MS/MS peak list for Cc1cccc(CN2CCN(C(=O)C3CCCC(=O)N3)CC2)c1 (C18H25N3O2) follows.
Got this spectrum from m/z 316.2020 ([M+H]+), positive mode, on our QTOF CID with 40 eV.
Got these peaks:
77.0388	6	C6H5+
79.0543	7	C6H7+
98.0602	6	C5H8NO+
103.0545	5	C8H7+
105.0701	100	C8H9+
